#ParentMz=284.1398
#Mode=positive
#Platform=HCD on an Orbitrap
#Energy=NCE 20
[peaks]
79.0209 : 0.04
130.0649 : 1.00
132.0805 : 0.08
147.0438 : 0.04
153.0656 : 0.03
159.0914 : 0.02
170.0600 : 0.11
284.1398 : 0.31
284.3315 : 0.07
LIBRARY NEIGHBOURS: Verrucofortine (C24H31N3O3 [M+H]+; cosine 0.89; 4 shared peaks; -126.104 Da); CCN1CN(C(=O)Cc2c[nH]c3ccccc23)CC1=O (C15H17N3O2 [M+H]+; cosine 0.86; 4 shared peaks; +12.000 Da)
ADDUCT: [M+H]+
FORMULA: C16H17N3O2
FRAGMENTS: 170.0600 C11H8NO+, 132.0805 C9H10N+, 130.0649 C9H8N+
DIAGNOSTIC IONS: 159.0914 = tryptophan immonium; 130.0649 = indolylmethyl (quinolinium)
RDBE: 10
SMILES: O=C1NC(Cc2c[nH]c3ccccc23)C(=O)N2CCCC12
REPORTED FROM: Aspergillus fumigatus, Streptomyces xanthophaeus, Streptomyces filamentosus, Streptomyces asenjonii and others
